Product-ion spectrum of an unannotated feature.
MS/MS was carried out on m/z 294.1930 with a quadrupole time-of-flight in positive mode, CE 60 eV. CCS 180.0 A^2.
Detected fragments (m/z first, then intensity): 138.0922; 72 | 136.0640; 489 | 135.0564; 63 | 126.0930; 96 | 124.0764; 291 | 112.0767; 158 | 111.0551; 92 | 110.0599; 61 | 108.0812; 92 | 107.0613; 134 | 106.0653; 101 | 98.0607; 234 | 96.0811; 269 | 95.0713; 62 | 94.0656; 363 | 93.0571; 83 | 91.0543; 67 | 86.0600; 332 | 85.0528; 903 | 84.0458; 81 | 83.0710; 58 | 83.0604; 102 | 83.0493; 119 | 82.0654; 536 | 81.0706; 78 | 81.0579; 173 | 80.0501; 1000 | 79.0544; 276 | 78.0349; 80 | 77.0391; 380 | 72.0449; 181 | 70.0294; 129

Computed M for [M+H]+: 294.1930 - 1.0073 = 293.1857
Within 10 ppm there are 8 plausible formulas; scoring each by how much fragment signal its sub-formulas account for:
C14H23N5O2 +1.9 ppm, 98%
C11H24FN5O3 -2.0 ppm, 55%
C12H28N3O3P -3.8 ppm, 55%
C9H24ClN9 +4.8 ppm, 53%
C11H27N5O2S -9.6 ppm, 47%
Best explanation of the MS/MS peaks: C14H23N5O2 (+1.9 ppm, RDBE 6).
The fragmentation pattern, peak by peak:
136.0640 C5H6N5+, loss of C9H18O2
124.0764 C7H10NO+, loss of C7H14N4O
94.0656 C6H8N+, loss of C8H16N4O2
82.0654 C5H8N+, loss of C9H16N4O2
80.0501 C5H6N+, loss of C9H18N4O2
79.0544 C6H7+, loss of C8H17N5O2
77.0391 C6H5+, loss of C8H19N5O2
Observed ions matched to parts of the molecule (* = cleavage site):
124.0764 *N1CCOCC1C1CC1
Annotated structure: 1-(3-cyclopropylmorpholin-4-yl)-2-{4-[1-(methylamino)ethyl]-1H-1,2,3-triazol-1-yl}ethan-1-one (C14H23N5O2), CNC(C)c1cn(CC(=O)N2CCOCC2C2CC2)nn1
